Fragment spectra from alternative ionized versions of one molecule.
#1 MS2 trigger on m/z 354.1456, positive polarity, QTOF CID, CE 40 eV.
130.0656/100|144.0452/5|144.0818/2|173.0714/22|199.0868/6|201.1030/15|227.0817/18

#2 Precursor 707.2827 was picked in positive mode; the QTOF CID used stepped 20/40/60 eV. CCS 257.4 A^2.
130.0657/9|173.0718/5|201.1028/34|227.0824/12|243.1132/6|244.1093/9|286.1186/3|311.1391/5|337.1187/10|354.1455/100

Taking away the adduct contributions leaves 353.1383 from 354.1456 as [M+H]+, 353.1377 from 707.2827 as [2M+H]+.
{"formula": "C19H19N3O4", "fragments": "from the [M+H]+ precursor, 227.0817 C13H11N2O2+; 201.1030 C12H13N2O+; 199.0868 C12H11N2O+; 173.0714 C10H9N2O+; 130.0656 C9H8N+", "name": "1-{2-[3-(furan-2-yl)morpholin-4-yl]-2-oxoethyl}-1H-indole-3-carboxamide", "smiles": "NC(=O)c1cn(CC(=O)N2CCOCC2c2ccco2)c2ccccc12"}
